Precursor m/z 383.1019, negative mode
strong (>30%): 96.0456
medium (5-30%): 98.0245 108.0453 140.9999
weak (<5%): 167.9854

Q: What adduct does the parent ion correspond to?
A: [M-H]-
Q: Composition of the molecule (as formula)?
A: C17H21ClN2O6
Q: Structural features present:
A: carboxylic acid; amide; lactam; methoxy; benzene ring; aryl chloride
Q: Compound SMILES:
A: COCC(C)(NC(=O)C1CC(=O)N(c2cc(Cl)ccc2OC)C1)C(=O)O
Q: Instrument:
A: Bruker timsTOF Pro 2
Q: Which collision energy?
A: 60 eV
Q: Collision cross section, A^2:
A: 192.1
